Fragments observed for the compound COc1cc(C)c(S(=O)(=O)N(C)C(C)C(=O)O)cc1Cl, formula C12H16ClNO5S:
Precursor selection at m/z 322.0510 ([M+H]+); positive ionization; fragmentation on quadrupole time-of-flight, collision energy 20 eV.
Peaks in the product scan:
138.023;0.03  155.026;0.45  157.042;0.04  171.021;0.18  183.033;0.03  218.988;1.00  276.046;0.49
